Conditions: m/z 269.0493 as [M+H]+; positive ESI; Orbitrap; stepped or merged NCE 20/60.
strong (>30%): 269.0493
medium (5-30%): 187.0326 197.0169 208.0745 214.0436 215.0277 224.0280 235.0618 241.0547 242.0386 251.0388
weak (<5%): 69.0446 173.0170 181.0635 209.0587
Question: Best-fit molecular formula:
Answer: C13H8N4OS
Question: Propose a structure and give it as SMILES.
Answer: O=C1Nc2ccc3ncsc3c2C1=Cc1cnc[nH]1
